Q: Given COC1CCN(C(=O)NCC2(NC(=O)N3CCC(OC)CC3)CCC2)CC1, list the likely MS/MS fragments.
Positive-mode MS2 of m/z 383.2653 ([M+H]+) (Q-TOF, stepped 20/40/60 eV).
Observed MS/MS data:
above 30% of base peak: [84.0809 116.1075 142.0869 268.1663]
5-30%: [70.0654 82.0652 110.0607 114.0553]
below 5%: [88.0395 98.0970 225.1598 383.2656]
CCS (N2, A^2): 200.9
